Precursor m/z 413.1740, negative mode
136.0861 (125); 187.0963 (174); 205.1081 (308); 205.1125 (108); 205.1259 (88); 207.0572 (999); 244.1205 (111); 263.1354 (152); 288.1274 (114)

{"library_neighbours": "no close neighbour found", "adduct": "[M-H]-", "formula": "C20H23FN6O3", "rdbe": "12", "name": "2-{4-[2-({[(4-fluorophenyl)methyl]carbamoyl}amino)acetyl]piperazin-1-yl}pyridine-3-carboxamide", "smiles": "NC(=O)c1cccnc1N1CCN(C(=O)CNC(=O)NCc2ccc(F)cc2)CC1", "instrument": "Bruker timsTOF Pro 2", "collision_energy": "20/40/60 eV combined", "ccs": "191.5"}
